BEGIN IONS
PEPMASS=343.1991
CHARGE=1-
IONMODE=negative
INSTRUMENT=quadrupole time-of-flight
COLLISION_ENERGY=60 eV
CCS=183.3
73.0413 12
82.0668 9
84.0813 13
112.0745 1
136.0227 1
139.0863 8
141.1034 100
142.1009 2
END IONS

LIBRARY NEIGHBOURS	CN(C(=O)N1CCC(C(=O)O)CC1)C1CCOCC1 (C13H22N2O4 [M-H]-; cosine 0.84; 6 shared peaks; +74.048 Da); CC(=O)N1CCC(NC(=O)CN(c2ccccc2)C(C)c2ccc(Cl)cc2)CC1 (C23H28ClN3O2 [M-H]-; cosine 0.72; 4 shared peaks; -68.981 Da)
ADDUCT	[M+HCOO]-
NEUTRAL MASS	298.2005
FORMULA	C14H26N4O3
FRAGMENTS	141.1034 C7H13N2O-; 139.0863 C7H11N2O-; 84.0813 C5H10N-; 82.0668 C5H8N-; 73.0413 C2H5N2O-
SMILES	CCN(CC)C(=O)CNC(=O)NCC(=O)NC1CCCC1
